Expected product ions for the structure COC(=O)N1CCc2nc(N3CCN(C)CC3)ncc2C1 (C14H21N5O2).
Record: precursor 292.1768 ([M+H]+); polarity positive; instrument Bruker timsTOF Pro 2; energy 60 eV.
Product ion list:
strong (>30%): 148.087 [C8H10N3+]
medium (5-30%): 203.093 [C10H11N4O+] 80.050 [C5H6N+] 121.076 [C7H9N2+] 107.062 [C6H7N2+] 160.087 [C9H10N3+] 174.101 [C10H12N3+] 175.099 [C9H11N4+] 134.072 [C7H8N3+] 105.045 [C6H5N2+] 133.070 94.066 106.066 95.061 120.063 131.061 [C8H7N2+]
weak (<5%): 147.079 119.061 [C7H7N2+] 78.034
CCS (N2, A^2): 177.8
